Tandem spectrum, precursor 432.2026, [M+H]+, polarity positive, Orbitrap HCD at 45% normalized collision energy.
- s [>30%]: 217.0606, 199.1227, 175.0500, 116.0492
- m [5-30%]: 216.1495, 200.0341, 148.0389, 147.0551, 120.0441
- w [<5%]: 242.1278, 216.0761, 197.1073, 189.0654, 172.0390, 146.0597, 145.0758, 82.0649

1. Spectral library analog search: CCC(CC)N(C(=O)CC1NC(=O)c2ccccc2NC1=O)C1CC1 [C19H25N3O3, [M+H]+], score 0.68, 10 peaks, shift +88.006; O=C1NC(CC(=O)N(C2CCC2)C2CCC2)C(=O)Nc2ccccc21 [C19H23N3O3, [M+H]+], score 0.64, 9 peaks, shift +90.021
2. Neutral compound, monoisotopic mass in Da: 431.1957
3. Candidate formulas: C18H32F3NO5S (0.0 ppm), C24H25N5O3 (-1.0 ppm), C23H29NO7 (+2.1 ppm), C12H28F2N9O4P (-3.9 ppm); 58 CHNOPSFCl formulas within 5 ppm
4. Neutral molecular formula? C24H25N5O3
5. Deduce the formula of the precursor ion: C24H26N5O3+
6. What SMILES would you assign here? N#Cc1ccc(CN2CCC(NC(=O)CC3NC(=O)c4ccccc4NC3=O)CC2)cc1
